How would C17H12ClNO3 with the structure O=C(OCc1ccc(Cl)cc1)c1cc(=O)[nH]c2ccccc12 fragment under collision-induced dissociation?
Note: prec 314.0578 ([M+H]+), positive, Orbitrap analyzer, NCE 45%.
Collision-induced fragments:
116.049 : 3 [C8H6N+]; 125.015 : 100 [C7H6Cl+]; 144.044 : 6 [C9H6NO+]; 145.052 : 10 [C9H7NO+]; 172.039 : 12 [C10H6NO2+]; 180.021 : 4; 208.016 : 4; 314.058 : 5 [C17H13ClNO3+]
